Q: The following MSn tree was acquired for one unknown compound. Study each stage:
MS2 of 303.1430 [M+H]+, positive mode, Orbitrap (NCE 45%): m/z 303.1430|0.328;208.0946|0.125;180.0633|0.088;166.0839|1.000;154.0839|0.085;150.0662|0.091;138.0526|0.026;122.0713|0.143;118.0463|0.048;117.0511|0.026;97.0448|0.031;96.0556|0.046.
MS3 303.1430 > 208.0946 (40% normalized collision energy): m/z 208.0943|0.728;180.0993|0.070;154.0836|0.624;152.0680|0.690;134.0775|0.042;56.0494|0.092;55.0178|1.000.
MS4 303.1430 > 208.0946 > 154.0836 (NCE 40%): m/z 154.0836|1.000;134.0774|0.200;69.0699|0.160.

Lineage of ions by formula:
C13H18F3N4O+ -(C4H5N3)-> C9H13F3NO+ -(C3H2O)-> C6H11F3N+
{"formula": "C13H17F3N4O", "smiles": "O=C(C1CCc2nncn2C1)N1CCC(C(F)(F)F)CC1"}
